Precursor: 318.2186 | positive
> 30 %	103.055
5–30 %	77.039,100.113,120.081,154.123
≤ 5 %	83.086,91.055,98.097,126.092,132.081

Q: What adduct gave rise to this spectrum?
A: [M+H]+
Q: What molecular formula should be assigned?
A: C18H27N3O2
Q: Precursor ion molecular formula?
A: C18H28N3O2+
Q: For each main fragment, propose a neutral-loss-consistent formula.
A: 154.123 C9H16NO+, 132.081 C9H10N+, 120.081 C8H10N+, 103.055 C8H7+, 100.113 C6H14N+, 91.055 C7H7+, 77.039 C6H5+
Q: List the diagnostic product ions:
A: 77.039 = phenyl
Q: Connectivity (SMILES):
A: CC1CCCN(C(=O)CCNC(=O)C(C)(N)c2ccccc2)C1
Q: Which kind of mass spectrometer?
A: Bruker timsTOF Pro 2
Q: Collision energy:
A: 60 eV
Q: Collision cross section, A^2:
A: 179.4
